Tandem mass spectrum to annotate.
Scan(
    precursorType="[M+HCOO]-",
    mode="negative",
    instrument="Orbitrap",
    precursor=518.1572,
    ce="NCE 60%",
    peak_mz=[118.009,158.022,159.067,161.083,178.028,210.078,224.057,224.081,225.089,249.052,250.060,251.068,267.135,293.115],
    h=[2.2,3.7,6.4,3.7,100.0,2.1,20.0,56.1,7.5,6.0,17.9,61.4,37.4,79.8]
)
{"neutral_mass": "473.1587", "precursor_ion": "C23H20F4N7O3-", "fragments": "267.135 C14H15N6-, 225.089 C11H9N6-, 161.083 C8H9N4-, 159.067 C8H7N4-", "formula": "C22H19F4N7O", "rdbe": "15", "class": "Pyrazoles", "groups": "aniline nitrogen; urea; benzene ring; pyrazole; pyrimidine; trifluoromethyl; aryl fluoride", "smiles": "CC(C)n1nc(-c2ccc(NC(=O)Nc3cc(C(F)(F)F)ccc3F)cc2)c2c(N)ncnc21", "name": "AD80"}
